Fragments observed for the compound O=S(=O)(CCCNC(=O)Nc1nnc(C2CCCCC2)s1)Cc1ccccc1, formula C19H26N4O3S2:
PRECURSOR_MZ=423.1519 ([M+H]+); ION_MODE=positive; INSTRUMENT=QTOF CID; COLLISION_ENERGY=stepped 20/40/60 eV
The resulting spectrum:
• 423.152 — 24
• 216.088 — 6
• 214.090 — 100
• 212.068 — 3
• 210.071 — 40
• 186.088 — 4
• 184.091 — 58
• 167.064 — 4
• 142.069 — 5
• 110.097 — 3
• 91.054 — 55
• 83.086 — 4
• 81.070 — 3
• 75.001 — 7
